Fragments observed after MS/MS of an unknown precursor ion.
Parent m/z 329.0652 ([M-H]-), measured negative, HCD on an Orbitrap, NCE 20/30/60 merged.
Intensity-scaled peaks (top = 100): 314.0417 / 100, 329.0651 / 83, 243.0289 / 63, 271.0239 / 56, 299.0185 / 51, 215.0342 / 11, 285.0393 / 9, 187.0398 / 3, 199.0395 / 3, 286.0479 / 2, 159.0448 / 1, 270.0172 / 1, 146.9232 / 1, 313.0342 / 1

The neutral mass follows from [M-H]- as 329.0652 + 1.0073 = 330.0725 Da.
Q: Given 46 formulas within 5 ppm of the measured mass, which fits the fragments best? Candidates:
C12H15ClN4O5 -1.9 ppm, 77%
C13H18F4OS2 -3.2 ppm, 77%
C15H16F2O4S -3.8 ppm, 98%
C17H14O7 -4.5 ppm, 98%
Tie-break: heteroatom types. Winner C17H14O7 (-4.5 ppm, RDBE 11); runner-up C15H16F2O4S needs more element kinds.
Reading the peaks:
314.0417 C16H10O7-, loss of a methyl radical (CH3)
299.0185 C15H7O7-, loss of C2H6
285.0393 C15H9O6-, loss of C2H4O
271.0239 C14H7O6-, loss of C3H6O
Spectrum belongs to Aurantio-obtusin (C17H14O7); structure given as COc1c(O)cc2c(c1O)C(=O)c1c(cc(C)c(O)c1OC)C2=O.
How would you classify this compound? Anthraquinones
Which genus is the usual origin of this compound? Senna
